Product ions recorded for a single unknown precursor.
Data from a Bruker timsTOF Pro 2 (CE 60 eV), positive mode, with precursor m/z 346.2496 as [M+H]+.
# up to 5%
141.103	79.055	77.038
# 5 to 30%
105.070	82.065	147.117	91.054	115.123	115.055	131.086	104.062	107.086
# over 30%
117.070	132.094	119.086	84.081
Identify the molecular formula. C20H31N3O2. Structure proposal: c1cc(C(C)(C)C)ccc1CNC(=O)N(C)CC1CCN(C(C)=O)C1.
